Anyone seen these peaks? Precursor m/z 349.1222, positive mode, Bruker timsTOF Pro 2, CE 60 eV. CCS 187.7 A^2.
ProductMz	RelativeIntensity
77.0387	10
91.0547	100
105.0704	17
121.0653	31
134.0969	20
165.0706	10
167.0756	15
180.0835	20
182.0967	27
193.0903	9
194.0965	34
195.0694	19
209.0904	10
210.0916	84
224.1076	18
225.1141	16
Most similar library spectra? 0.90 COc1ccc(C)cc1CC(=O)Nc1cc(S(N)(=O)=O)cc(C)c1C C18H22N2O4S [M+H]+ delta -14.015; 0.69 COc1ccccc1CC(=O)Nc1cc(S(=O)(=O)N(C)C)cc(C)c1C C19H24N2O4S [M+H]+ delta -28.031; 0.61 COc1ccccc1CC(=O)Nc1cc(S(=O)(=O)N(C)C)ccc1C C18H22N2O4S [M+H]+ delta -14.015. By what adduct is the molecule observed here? [M+H]+. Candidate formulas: C17H20N2O4S (+1.6 ppm), C9H20Cl2F2N8 (-2.0 ppm), C15H25O5PS (-3.2 ppm), C17H20F4OS (-6.2 ppm), C21H12N6 (+7.4 ppm); 93 CHNOPSFCl formulas within 10 ppm. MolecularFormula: C17H20N2O4S. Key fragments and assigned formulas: 224.1076 C15H14NO+; 134.0969 C9H12N+; 121.0653 C8H9O+; 105.0704 C8H9+; 91.0547 C7H7+. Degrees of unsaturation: 9. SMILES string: COc1ccccc1CC(=O)Nc1cc(S(N)(=O)=O)cc(C)c1C. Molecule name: N-(2,3-dimethyl-5-sulfamoylphenyl)-2-(2-methoxyphenyl)acetamide.
